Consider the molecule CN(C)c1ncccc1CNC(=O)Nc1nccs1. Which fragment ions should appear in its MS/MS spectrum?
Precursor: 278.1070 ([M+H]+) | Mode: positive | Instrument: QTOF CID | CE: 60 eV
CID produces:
65.0395   167 / 92.0503   1000 C6H6N+ / 93.0578   28 C6H7N+ / 94.0654   72 C6H8N+ / 101.0173   79 C3H5N2S+ / 108.0824   21 / 117.0554   20 C8H7N+ / 119.0607   26 C7H7N2+ / 126.9963   75 C4H3N2OS+ / 135.0929   190 C8H11N2+
